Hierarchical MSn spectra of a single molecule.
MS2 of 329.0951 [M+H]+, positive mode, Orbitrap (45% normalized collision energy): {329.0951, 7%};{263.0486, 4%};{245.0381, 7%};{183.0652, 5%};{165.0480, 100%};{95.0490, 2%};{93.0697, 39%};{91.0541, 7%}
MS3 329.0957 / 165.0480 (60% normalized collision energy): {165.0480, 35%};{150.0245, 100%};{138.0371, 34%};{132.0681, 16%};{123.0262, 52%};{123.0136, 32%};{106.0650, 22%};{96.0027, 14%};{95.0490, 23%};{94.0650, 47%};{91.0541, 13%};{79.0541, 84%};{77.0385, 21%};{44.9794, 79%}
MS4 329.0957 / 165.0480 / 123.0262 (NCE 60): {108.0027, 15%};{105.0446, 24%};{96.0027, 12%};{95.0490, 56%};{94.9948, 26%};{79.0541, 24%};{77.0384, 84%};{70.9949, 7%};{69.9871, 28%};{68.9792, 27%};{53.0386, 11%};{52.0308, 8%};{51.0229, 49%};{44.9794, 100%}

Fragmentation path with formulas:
C17H17N2O3S+, minus C9H8O3 gives C8H9N2S+, minus CH2N2 gives C7H7S+
{"formula": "C17H16N2O3S", "name": "N-(6-methyl-1,3-benzothiazol-2-yl)-2-oxohexahydro-2H-3,5-methanocyclopenta[b]furan-7-carboxamide", "smiles": "Cc1ccc2nc(NC(=O)C3C4CC5OC(=O)C3C5C4)sc2c1"}
